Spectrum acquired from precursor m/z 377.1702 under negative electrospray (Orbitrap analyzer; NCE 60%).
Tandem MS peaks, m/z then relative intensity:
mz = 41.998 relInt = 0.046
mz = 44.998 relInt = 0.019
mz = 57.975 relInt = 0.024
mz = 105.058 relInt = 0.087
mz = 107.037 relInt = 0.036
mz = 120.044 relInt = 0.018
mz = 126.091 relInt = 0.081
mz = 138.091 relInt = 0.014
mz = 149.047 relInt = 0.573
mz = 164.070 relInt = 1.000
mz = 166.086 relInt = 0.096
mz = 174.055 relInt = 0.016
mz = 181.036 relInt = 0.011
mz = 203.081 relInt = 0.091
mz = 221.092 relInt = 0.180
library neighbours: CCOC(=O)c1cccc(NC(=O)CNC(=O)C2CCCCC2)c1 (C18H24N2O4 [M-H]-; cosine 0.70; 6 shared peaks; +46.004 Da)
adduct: [M+HCOO]-
neutral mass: 332.1736
formula: C18H24N2O4
rdbe: 8
smiles: c1c(C(=O)OC)ccc(NC(=O)CNC(=O)C2CCCCC2)c1C
